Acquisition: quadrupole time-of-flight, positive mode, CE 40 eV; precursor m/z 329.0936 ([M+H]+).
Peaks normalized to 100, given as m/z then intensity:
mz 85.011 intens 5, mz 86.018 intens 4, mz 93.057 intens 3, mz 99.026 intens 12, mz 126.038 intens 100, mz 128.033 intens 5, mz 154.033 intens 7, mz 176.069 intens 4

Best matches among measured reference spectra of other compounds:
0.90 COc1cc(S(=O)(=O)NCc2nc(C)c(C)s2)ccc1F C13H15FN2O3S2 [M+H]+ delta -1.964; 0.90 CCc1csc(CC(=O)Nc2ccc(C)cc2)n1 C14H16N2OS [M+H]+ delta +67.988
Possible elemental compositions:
C15H15F3N2OS (+1.8 ppm), C15H13ClN6O (+7.3 ppm), C11H18ClFN2O6 (+7.9 ppm); 82 CHNOPSFCl formulas within 10 ppm
Elemental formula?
C15H15F3N2OS
Compound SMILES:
CCc1csc(CC(=O)Nc2ccc(C)c(C(F)(F)F)c2)n1
